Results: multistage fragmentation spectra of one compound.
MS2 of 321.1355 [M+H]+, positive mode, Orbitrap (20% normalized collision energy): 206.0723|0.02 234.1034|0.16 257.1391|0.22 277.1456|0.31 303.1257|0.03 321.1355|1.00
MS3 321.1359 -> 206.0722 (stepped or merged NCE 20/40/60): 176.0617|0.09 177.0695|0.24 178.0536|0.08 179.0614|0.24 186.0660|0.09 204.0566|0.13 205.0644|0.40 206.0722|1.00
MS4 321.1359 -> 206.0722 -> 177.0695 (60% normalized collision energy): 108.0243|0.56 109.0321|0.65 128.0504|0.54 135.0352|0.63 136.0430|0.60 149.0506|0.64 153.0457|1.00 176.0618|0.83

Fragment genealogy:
C15H18FN4O3+ -(C5H9NO2)-> C10H9FN3O+ -(CHO)-> C9H8FN3+
1. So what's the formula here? C15H17FN4O3
2. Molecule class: Naphthyridines
3. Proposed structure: CCn1cc(C(=O)O)c(=O)c2cc(F)c(N3CCNCC3)nc21
4. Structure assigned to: enoxacin
